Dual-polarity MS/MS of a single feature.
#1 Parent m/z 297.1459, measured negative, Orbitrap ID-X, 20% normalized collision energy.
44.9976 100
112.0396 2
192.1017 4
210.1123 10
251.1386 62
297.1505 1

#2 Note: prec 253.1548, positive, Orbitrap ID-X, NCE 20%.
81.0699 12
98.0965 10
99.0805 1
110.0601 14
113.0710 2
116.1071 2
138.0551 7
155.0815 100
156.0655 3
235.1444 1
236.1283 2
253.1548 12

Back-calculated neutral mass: 252.1477 from 297.1459 as [M+HCOO]-; 252.1475 from 253.1548 as [M+H]+.
Formula: C13H20N2O3. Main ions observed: from the [M+H]+ precursor, 155.0815 C7H11N2O2+; 138.0551 C7H8NO2+; 110.0601 C6H8NO+; 98.0965 C6H12N+; 81.0699 C6H9+. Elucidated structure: Cc1noc(C)c1CC(=O)NC1(CO)CCCC1.
